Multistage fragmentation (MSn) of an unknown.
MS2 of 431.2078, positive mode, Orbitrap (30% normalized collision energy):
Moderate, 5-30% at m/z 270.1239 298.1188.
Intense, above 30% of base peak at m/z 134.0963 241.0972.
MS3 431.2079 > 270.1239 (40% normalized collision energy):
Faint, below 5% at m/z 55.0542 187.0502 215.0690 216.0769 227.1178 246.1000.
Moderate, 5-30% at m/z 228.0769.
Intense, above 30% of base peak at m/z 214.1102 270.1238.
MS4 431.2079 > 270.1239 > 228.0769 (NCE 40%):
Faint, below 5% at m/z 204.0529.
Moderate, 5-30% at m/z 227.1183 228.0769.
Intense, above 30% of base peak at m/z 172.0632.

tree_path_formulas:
C25H27N4O3+ -(C10H11NO)-> C15H16N3O2+ -(C3H6)-> C12H10N3O2+
Adduct: [M+H]+
Formula: C25H26N4O3
Smiles: O=C(NCC(=O)N1CCc2ccccc2C1)c1ccc2c(=O)n3c(nc2c1)CCCCC3
